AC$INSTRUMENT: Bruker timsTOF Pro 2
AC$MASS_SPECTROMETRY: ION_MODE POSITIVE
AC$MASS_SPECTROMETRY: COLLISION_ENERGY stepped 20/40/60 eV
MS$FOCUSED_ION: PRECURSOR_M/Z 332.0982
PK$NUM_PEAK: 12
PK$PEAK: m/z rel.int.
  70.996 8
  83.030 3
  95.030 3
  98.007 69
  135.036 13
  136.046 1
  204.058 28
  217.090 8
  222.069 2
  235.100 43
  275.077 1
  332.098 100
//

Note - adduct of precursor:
[M+H]+
Neutral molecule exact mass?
331.0903
Possible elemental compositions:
C9H14ClN9O3 (+0.3 ppm), C15H14FN5OS (+1.9 ppm), C8H19Cl2N7O3 (-5.2 ppm), C7H13ClF3N9O (+7.7 ppm); 65 CHNOPSFCl formulas within 10 ppm
Deduce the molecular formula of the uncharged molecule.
C15H14FN5OS
MS2 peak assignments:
235.100 C11H12FN4O+; 217.090 C11H10FN4+; 204.058 C10H7FN3O+
Can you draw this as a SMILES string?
Cc1nc(C(=O)N(C)Cc2cscn2)nn1-c1ccc(F)cc1
